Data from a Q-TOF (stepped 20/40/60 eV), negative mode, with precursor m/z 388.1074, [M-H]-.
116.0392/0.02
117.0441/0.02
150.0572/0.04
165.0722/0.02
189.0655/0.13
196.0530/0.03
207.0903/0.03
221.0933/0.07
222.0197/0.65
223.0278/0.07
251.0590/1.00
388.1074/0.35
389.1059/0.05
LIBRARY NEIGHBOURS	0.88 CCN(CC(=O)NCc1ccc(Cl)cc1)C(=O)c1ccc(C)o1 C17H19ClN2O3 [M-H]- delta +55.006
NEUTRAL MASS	389.1142
CANDIDATE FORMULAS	C19H20ClN3O4 (+1.1 ppm), C14H29Cl2N3OS2 (+4.5 ppm), C19H21Cl2N5 (-7.0 ppm); 137 CHNOPSFCl formulas within 10 ppm
FORMULA	C19H20ClN3O4
FRAGMENTS	251.0590 C12H12ClN2O2-; 223.0278 C10H8ClN2O2-; 221.0933 C11H13N2O3-; 196.0530 C10H11ClNO-; 189.0655 C10H9N2O2-
SMILES	CCN(CC(=O)NCc1ccc(Cl)cc1)C(=O)c1cccc(C(=O)OC)n1
NAME	methyl 6-[({[(4-chlorophenyl)methyl]carbamoyl}methyl)(ethyl)carbamoyl]pyridine-2-carboxylate
